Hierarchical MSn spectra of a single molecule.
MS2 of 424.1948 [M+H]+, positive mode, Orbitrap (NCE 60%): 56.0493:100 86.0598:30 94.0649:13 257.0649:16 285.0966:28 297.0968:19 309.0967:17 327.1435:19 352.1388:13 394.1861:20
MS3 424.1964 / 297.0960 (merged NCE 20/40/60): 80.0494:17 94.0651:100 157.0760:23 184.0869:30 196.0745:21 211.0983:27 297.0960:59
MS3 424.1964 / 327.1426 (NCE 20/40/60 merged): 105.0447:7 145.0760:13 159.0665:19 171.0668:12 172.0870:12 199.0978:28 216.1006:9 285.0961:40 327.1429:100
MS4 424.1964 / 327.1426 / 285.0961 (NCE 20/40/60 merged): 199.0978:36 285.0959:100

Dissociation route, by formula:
C20H25F3N5O2+, minus C7H13NO gives C13H12F3N4O+
C20H25F3N5O2+, minus C5H7NO gives C15H18F3N4O+, minus C3H6 gives C12H12F3N4O+
1. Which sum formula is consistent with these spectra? C20H24F3N5O2
2. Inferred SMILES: CC(C)n1nc(-c2cnc(N)c(OC(F)(F)F)c2)cc1C1C2CN(C3COC3)CC21
3. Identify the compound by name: DLK-IN-1
